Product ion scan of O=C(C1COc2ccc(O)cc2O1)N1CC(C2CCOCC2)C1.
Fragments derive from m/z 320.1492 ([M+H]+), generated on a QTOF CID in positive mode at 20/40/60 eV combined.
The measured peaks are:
msms = [(79.055,84,"C6H7+"),(107.086,84,"C8H11+"),(123.044,601,"C7H7O2+"),(142.123,197,"C8H16NO+"),(151.039,224,"C8H7O3+"),(196.134,381,"C11H18NO2+"),(208.061,84,"C10H10NO4+"),(320.150,999,"C17H22NO5+")]
CCS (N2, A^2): 177.7
